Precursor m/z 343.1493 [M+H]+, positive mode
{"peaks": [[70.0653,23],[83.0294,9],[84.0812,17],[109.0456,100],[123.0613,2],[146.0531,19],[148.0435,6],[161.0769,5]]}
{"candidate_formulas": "C16H23FN2O3S (+2.0 ppm), C14H23ClN6S (+7.8 ppm), C13H19FN6O4 (-9.2 ppm); 66 CHNOPSFCl formulas within 10 ppm", "formula": "C16H23FN2O3S", "precursor_ion": "C16H24FN2O3S+", "fragments": "146.0531 C10H7F+, 109.0456 C7H6F+, 70.0653 C4H8N+", "smiles": "CC(CC(=O)N1CCCC1CS(N)(=O)=O)Cc1cccc(F)c1", "name": "{1-[4-(3-fluorophenyl)-3-methylbutanoyl]pyrrolidin-2-yl}methanesulfonamide", "instrument": "Bruker timsTOF Pro 2", "collision_energy": "60 eV", "ccs": "170.1"}
